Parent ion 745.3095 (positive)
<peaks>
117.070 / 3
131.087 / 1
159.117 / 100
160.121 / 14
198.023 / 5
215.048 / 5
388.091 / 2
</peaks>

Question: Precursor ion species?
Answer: [2M+H]+
Question: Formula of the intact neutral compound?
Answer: C20H24N2O3S
Question: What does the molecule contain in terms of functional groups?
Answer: amide, sulfonamide, benzene ring
Question: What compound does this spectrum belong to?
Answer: 2-methyl-5-sulfamoyl-N-[1-(5,6,7,8-tetrahydronaphthalen-2-yl)ethyl]benzamide
Question: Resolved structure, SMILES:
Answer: Cc1ccc(S(N)(=O)=O)cc1C(=O)NC(C)c1ccc2c(c1)CCCC2
Question: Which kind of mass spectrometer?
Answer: Bruker timsTOF Pro 2
Question: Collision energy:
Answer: 60 eV
Question: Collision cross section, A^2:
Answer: 261.8
